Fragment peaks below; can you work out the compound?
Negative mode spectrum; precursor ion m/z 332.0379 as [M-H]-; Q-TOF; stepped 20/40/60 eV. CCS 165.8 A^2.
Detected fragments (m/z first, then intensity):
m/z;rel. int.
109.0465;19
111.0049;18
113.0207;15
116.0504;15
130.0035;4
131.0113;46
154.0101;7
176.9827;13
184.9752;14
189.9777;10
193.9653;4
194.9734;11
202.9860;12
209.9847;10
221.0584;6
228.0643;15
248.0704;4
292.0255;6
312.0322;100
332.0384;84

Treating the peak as [M-H]- leaves a neutral of 332.0379 + 1.0073 = 333.0452 Da.
Entry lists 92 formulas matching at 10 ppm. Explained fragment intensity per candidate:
C14H11F4NO2S +1.5 ppm, 100%
C11H12F5NO3S -1.9 ppm, 93%
C9H12ClF4N5S +4.1 ppm, 100%
C14H11F4NO2S and C9H12ClF4N5S explain the fragments about equally well. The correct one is C14H11F4NO2S (+1.5 ppm, RDBE 8).
Peak-by-peak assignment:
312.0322 C14H9F3NO2S-, loss of hydrogen fluoride (FH)
184.9752 C7HF2NOS-, loss of C7H9F2O
176.9827 C6H3F2O2S-, loss of C8H7F2N
131.0113 C6H2F3-, loss of C8H8FNO2S
116.0504 C8H6N-, loss of C6H4F4O2S
113.0207 C6H3F2-, loss of C8H7F2NO2S
111.0049 C6HF2-, loss of C8H9F2NO2S
Candidate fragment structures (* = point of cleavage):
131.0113 *c1ccc(F)c(F)c1F
116.0504 *NCCc1ccccc1*
In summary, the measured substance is O=S(=O)(NCCc1ccccc1F)c1ccc(F)c(F)c1F, of composition C14H11F4NO2S.
